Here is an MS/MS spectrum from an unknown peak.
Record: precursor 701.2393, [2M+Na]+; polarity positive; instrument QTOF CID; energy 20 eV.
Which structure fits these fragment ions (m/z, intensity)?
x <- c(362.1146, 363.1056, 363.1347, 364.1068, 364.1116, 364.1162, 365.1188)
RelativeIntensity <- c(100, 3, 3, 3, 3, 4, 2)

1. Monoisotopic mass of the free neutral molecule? 339.1253
2. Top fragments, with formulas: 362.1146 C15H21N3NaO4S+
3. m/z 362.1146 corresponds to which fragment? C15H21N3NaO4S+
4. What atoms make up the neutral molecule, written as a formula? C15H21N3O4S
5. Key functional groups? sulfone; tertiary amine; furan
6. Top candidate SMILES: c1(-c2ccoc2)noc(CN(C)C2CCCCC2S(C)(=O)=O)n1
